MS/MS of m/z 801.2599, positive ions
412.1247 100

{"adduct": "[2M+Na]+", "formula": "C20H18F3N3O2", "instrument": "Bruker timsTOF Pro 2", "collision_energy": "20 eV", "ccs": "258.1"}
